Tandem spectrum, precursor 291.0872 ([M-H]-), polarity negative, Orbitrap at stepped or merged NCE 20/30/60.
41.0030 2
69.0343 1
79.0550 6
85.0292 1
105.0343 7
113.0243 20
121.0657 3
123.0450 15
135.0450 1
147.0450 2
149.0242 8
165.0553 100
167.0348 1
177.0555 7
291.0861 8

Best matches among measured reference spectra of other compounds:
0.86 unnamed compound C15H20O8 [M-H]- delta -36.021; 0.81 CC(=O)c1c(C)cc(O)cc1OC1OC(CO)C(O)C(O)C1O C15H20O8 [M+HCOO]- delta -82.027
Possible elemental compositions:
C15H16O6 (-0.7 ppm), C11H13ClN8 (-2.4 ppm), C7H19F2N4O2PS (+3.5 ppm), C10H16F4O5 (+3.7 ppm), C8H13FN6O5 (+4.6 ppm); 24 CHNOPSFCl formulas within 5 ppm
Neutral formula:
C15H16O6
Formula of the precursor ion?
C15H15O6-
Formula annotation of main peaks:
177.0555 C10H9O3-, 165.0553 C9H9O3-, 149.0242 C8H5O3-, 123.0450 C7H7O2-, 121.0657 C8H9O-, 113.0243 C5H5O3-, 105.0343 C7H5O-, 79.0550 C6H7-
Classify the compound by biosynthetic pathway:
Polyketides; Phloroglucinols; Dimeric phloroglucinols
Translate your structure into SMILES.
CC(=O)c1cc(C)c(O)c(CC2=C(O)C(C)OC2=O)c1O
Title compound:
Peniphenone D
Has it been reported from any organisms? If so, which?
Penicillium dipodomyicola
